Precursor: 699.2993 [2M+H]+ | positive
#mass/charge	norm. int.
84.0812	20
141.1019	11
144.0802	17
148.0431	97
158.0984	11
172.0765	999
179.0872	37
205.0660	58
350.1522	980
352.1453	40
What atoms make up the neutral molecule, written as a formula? C17H23N3O3S. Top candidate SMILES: CNS(=O)(=O)C1CCN(C(=O)c2cc3c(C)cc(C)cc3[nH]2)CC1. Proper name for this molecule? 1-(4,6-dimethyl-1H-indole-2-carbonyl)-N-methylpiperidine-4-sulfonamide. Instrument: Bruker timsTOF Pro 2. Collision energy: 20/40/60 eV combined. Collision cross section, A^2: 254.4.
